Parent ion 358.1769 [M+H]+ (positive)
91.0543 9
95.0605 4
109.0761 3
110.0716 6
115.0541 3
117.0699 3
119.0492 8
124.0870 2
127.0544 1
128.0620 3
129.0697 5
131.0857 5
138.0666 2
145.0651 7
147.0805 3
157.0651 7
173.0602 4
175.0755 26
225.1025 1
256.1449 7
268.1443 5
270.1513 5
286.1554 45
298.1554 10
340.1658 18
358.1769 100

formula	C19H23N3O4
fragments	340.1658 C19H22N3O3+; 298.1554 C17H20N3O2+; 286.1554 C16H20N3O2+; 256.1449 C15H18N3O+; 175.0755 C11H11O2+; 157.0651 C11H9O+; 119.0492 C8H7O+; 91.0543 C7H7+
smiles	Cc1nn(CCC(=O)O)c(C)c1NC(=O)c1cccc(C2CCOC2)c1
instrument	Bruker timsTOF Pro 2
collision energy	20/40/60 eV combined
ccs	196.0
